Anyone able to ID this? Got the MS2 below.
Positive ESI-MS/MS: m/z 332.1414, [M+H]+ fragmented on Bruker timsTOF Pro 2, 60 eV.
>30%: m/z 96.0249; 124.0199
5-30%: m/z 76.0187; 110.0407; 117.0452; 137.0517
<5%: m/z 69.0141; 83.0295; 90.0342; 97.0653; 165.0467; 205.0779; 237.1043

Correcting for [M+H]+, the parent compound comes out at 332.1414 - 1.0073 = 331.1341 Da.
Formula: C17H18FN3O3, +2.7 ppm, RDBE 10 (one of 55 candidates at 10 ppm).
Assigned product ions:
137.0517 C7H6FN2+, loss of C10H13NO3
124.0199 C6H3FNO+, loss of C11H16N2O2
117.0452 C7H5N2+, loss of C10H14FNO3
96.0249 C5H3FN+, loss of C12H16N2O3
76.0187 C5H2N+, loss of C12H17FN2O3
The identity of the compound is COC1CC(COc2cccnc2)N(C(=O)c2ccncc2F)C1, formula C17H18FN3O3.
